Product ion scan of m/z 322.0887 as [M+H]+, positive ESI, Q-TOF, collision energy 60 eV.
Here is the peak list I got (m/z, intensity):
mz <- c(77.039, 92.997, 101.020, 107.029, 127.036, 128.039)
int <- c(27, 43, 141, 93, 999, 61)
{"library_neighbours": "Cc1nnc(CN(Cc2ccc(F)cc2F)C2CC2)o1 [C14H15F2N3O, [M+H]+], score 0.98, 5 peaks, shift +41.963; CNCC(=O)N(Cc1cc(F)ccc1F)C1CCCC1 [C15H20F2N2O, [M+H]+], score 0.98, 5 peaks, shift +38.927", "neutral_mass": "321.0813", "formula": "C16H13F2NO4", "rdbe": "10", "name": "5-{cyclopropyl[(2,6-difluorophenyl)methyl]carbamoyl}furan-3-carboxylic acid", "smiles": "O=C(O)c1coc(C(=O)N(Cc2c(F)cccc2F)C2CC2)c1"}
